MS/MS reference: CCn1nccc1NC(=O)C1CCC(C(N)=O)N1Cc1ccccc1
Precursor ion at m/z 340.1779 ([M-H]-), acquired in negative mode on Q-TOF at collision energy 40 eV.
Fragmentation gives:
| mz | Height (%) |
| :-: | :-: |
| 82.041 | 100 |
| 229.099 | 55 |
| 110.073 | 24 |
| 201.067 | 16 |
| 110.012 | 15 |
| 295.157 | 4 |
CCS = 185.4
